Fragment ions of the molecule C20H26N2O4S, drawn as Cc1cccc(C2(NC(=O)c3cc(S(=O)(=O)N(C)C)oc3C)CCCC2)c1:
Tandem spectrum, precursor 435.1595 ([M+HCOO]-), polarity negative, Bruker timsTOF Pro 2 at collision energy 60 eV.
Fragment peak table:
63.9618 <166>
64.9704 <273>
78.0110 <111>
96.0468 <23>
108.0121 <1000>
121.0166 <25>
122.0247 <158>
CCS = 204.1
